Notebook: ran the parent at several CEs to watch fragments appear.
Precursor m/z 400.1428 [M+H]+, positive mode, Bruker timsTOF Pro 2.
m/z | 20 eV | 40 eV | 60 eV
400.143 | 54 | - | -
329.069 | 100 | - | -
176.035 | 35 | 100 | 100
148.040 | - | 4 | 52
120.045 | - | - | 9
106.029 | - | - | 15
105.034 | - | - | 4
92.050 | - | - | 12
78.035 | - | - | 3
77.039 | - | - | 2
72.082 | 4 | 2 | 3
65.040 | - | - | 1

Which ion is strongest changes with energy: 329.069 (C17H14ClN2O3+) at the low end, 176.035 (C9H6NO3+) at the high end.
Q: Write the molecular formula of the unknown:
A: C21H22ClN3O3
Q: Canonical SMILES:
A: O=C1COc2cc(C(=O)NCC(c3cccc(Cl)c3)N3CCCC3)ccc2N1
